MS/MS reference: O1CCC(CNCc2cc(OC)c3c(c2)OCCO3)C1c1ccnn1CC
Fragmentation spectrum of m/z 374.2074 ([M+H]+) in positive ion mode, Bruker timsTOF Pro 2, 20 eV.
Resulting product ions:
167.1178; 26 / 179.0706; 999 / 345.1801; 69 / 374.2078; 63
CCS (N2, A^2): 191.8
